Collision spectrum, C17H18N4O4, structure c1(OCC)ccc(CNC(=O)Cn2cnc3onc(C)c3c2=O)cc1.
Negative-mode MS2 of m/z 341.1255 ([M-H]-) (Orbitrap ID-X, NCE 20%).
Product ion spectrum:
123.0193:10 149.0222:24[C6H3N3O2-] 150.0301:17[C6H4N3O2-] 164.0457:56[C7H6N3O2-] 181.0120:8 182.0561:3 341.1244:100[C17H17N4O4-]
